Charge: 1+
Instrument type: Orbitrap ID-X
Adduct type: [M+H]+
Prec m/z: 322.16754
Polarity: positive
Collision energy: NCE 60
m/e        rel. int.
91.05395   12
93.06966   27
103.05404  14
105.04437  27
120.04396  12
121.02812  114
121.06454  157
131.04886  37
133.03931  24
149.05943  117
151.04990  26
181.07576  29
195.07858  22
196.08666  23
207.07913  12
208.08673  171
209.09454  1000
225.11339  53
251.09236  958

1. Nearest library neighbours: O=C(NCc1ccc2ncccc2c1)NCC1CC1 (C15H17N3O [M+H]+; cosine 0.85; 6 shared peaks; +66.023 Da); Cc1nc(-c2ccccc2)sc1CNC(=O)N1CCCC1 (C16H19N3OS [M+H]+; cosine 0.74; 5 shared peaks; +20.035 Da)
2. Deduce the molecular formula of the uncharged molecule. C18H19N5O
3. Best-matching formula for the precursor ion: C18H20N5O+
4. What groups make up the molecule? urea, benzene ring, pyridine, imidazole
5. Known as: 1-{[6-(1H-1,3-benzodiazol-1-yl)pyridin-3-yl]methyl}-3-cyclobutylurea
6. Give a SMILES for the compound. O=C(NCc1ccc(-n2cnc3ccccc32)nc1)NC1CCC1
